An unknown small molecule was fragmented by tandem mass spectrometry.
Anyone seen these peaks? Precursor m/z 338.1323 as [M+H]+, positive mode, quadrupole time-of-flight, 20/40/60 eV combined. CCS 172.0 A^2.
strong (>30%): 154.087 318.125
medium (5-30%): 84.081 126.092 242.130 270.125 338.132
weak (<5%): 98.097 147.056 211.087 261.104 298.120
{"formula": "C16H17F2N3O3", "rdbe": "9", "smiles": "CN1CCCCC(c2nc(-c3ccccc3OC(F)F)no2)C1=O"}
